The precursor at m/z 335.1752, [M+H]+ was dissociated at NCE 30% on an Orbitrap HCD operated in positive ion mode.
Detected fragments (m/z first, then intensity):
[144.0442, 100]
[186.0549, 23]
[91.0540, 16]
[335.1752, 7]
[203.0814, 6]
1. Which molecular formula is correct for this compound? C21H22N2O2
2. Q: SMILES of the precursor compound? C(CC(C)NC(=O)c1c(-c2ccccc2)noc1C)c1ccccc1
